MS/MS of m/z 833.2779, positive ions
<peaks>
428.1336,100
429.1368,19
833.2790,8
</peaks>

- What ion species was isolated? [2M+Na]+
- State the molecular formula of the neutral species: C21H19N5O4
- Instrument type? Bruker timsTOF Pro 2
- Energy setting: 20 eV
- Collision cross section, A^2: 277.1
